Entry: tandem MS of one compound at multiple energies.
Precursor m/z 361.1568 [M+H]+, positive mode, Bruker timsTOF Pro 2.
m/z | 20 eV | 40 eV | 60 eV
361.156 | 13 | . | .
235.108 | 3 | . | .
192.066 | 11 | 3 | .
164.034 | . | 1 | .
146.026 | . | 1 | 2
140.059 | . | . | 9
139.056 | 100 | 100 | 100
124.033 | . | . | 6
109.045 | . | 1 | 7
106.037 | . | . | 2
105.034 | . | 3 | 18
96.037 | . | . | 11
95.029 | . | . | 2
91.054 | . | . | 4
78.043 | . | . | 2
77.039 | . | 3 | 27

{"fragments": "139.056 C8H8FO+, 105.034 C7H5O+, 96.037 C6H5F+, 77.039 C6H5+", "formula": "C19H21FN2O4", "smiles": "c1cc(NC(=O)OCC)cc(C(=O)N(C)Cc2ccc(OC)c(F)c2)c1"}
